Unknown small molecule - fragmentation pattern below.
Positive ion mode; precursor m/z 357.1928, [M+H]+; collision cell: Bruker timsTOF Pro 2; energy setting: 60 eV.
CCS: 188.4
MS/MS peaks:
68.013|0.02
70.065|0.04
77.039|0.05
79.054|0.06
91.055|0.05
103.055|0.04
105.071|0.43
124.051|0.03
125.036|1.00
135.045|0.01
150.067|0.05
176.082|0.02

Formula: C19H24N4O3
Groups: amide; benzene ring; pyrazole
Smiles: CC(CC(=O)NC1CC(NC(=O)c2cc(O)n(C)n2)C1)c1ccccc1
